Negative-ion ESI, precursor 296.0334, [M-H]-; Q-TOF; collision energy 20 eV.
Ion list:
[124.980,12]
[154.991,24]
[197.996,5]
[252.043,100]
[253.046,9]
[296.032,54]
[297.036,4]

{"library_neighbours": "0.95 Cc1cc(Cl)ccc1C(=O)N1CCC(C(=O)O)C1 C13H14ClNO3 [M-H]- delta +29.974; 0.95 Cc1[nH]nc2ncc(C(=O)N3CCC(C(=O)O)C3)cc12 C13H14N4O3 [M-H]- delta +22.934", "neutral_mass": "297.0404", "formula": "C13H12ClNO5", "groups": "carboxylic acid; amide; benzene ring; pyrrolidine; aryl chloride", "smiles": "O=C(O)C1CCN(C(=O)c2cc(Cl)c3c(c2)OCO3)C1"}
